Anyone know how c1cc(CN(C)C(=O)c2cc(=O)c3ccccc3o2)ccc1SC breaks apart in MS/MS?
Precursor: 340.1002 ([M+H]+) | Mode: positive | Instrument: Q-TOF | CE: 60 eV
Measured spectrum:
strong (>30%): 121.015 122.019 137.042 147.045
medium (5-30%): 77.039 91.054 105.034 151.046
